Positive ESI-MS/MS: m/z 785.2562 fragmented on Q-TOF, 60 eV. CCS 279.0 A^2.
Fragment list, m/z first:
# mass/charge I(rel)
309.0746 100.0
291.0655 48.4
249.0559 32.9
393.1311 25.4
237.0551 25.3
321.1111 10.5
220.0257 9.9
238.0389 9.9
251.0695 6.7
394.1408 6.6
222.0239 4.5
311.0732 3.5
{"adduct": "[2M+H]+", "neutral_mass": "392.1251", "formula": "C18H21ClN4O4", "fragments": "321.1111 C15H18ClN4O2+; 309.0746 C13H14ClN4O3+", "smiles": "O=C(c1nc(C)n(-c2ccc(Cl)cc2)n1)N(CCC(=O)O)C1CCOCC1"}
